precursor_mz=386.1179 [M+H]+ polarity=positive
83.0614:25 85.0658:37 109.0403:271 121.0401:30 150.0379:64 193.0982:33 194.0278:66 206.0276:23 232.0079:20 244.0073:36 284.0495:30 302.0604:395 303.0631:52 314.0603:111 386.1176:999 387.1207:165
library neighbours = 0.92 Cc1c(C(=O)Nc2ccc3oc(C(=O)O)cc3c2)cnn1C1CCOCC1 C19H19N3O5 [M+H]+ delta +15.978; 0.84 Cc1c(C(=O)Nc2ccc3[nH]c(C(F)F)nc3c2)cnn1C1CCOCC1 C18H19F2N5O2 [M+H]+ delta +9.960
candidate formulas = C19H19N3O4S (+2.6 ppm), C12H21F5NO5P (+7.5 ppm), C13H24ClN3O6S (+8.3 ppm); 132 CHNOPSFCl formulas within 10 ppm
formula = C19H19N3O4S
fragments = 314.0603 C15H12N3O3S+; 302.0604 C14H12N3O3S+; 194.0278 C9H8NO2S+; 150.0379 C8H8NS+; 109.0403 C5H5N2O+
groups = carboxylic acid, amide, benzene ring, thiophene, pyrazole
smiles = c1nn(C2CCOCC2)c(C)c1C(=O)Nc1ccc2sc(C(=O)O)cc2c1
name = 5-[5-methyl-1-(oxan-4-yl)-1H-pyrazole-4-amido]-1-benzothiophene-2-carboxylic acid
instrument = Bruker timsTOF Pro 2
collision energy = 20/40/60 eV combined
ccs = 197.7
